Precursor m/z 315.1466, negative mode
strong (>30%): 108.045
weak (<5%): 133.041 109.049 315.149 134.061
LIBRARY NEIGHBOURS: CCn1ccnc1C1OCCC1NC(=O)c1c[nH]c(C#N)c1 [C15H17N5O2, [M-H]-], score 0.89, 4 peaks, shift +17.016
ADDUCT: [M-H]-
NEUTRAL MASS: 316.1535
FORMULA: C16H20N4O3
FRAGMENTS: 133.041 C7H5N2O-, 108.045 C6H6NO-
SMILES: Cc1nc(O)ccc1C(=O)NC1CCOC1c1cn(C)nc1C
INSTRUMENT: Bruker timsTOF Pro 2
COLLISION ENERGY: 40 eV
CCS: 182.2
